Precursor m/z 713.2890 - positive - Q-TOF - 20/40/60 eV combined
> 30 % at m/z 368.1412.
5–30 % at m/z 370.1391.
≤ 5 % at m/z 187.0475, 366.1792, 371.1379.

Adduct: [2M+Na]+
Formula: C18H23N3O2S
Rdbe: 9
Smiles: CC(CC#N)Sc1ccccc1NC(=O)CN1CCCCCC1=O
Name: N-{2-[(1-cyanopropan-2-yl)sulfanyl]phenyl}-2-(2-oxoazepan-1-yl)acetamide
